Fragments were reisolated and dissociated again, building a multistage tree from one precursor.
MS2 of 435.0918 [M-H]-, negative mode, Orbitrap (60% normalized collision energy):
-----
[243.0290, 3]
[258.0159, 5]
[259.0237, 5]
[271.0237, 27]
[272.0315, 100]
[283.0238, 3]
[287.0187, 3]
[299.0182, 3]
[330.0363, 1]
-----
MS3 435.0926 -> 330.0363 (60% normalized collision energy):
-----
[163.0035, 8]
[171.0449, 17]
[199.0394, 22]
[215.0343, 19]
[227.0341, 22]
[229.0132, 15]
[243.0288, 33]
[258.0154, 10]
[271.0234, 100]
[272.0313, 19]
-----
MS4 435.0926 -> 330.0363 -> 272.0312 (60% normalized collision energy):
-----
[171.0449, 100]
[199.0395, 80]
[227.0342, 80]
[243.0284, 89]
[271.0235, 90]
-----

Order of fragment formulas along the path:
C20H19O11- -(C4H9O3)-> C16H10O8- -(C2H2O2)-> C14H8O6-
Q: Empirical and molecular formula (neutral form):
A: C20H20O11
Q: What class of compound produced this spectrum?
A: Benzopyrans / 1-benzopyrans
Q: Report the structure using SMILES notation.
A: COc1c(O)ccc2c(=O)c3c(O)c(C4OC(CO)C(O)C(O)C4O)c(O)cc3oc12
Q: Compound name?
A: Irisxanthone
